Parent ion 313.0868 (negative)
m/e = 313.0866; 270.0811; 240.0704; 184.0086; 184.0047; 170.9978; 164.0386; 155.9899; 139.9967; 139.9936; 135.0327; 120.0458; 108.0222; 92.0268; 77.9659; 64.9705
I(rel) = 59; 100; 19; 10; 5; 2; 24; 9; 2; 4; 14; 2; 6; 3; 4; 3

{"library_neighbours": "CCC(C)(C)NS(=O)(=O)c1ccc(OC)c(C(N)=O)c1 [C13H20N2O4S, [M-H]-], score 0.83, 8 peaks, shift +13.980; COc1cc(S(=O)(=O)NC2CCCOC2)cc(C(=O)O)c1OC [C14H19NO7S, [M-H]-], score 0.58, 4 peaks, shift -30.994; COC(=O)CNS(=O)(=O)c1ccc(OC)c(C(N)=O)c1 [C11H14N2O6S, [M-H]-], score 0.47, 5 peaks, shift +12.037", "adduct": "[M-H]-", "neutral_mass": "314.0936", "formula": "C13H18N2O5S", "fragments": "270.0811 C12H16NO4S-; 240.0704 C11H14NO3S-; 164.0386 C5H10NO3S-", "smiles": "COc1ccc(S(=O)(=O)NCC2CCOC2)cc1C(N)=O", "instrument": "Bruker timsTOF Pro 2", "collision_energy": "20/40/60 eV combined", "ccs": "175.2"}
